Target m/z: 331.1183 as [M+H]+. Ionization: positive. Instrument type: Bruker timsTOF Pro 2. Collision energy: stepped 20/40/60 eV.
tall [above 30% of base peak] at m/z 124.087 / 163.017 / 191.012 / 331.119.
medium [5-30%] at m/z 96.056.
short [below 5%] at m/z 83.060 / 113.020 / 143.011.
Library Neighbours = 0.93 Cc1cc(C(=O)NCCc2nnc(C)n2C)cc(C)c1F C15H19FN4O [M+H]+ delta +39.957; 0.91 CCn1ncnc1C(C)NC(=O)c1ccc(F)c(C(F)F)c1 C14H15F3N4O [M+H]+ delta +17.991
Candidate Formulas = C14H14F4N4O (+2.0 ppm), C10H22N2O8S (+4.0 ppm), C14H17F3N4S (-4.8 ppm), C10H21F2N4O2PS (+5.9 ppm); 68 CHNOPSFCl formulas within 10 ppm
Formula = C14H14F4N4O
Fragments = 191.012 C8H3F4O+; 124.087 C6H10N3+; 96.056 C4H6N3+
Smiles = Cc1nc(CCCNC(=O)c2cccc(C(F)(F)F)c2F)n[nH]1
